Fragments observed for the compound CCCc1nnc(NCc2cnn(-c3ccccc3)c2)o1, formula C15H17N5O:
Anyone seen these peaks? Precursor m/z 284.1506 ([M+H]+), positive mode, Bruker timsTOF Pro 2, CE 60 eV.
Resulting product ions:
77.0387 100 "C6H5+" / 101.0400 6 / 103.0544 21 / 104.0502 20 / 117.0575 22 / 128.0497 30 "C9H6N+" / 130.0654 22 / 140.0502 8 "C10H6N+" / 142.0532 13 "C9H6N2+" / 155.0613 11 "C10H7N2+" / 156.0684 6 "C10H8N2+" / 157.0756 11 "C10H9N2+"
CCS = 172.0
